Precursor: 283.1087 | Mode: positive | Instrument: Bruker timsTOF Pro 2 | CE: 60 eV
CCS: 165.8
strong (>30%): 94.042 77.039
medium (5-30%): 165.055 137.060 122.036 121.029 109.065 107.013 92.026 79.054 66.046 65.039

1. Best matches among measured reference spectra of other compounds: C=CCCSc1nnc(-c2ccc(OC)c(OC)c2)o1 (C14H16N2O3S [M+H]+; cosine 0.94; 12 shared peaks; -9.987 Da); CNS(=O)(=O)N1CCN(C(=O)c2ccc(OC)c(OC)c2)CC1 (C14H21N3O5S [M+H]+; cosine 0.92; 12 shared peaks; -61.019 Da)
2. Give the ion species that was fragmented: [M+H]+
3. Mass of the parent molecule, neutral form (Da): 282.1004
4. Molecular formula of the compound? C16H14N2O3
5. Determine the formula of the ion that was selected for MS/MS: C16H15N2O3+
6. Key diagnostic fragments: 77.039 = phenyl
7. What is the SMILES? c1(OC)cc(-c2nnc(-c3ccccc3)o2)ccc1OC
